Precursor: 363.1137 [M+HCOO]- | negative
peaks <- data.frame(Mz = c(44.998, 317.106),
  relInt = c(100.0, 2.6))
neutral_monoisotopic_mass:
318.1150
Neutral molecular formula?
C15H18N4O2S
Substructures:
urea, thiophene
Write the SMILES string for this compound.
O=C(NCc1nccnc1-c1cccs1)NC1CCOCC1
Instrument:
Orbitrap ID-X
Which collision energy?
NCE 15
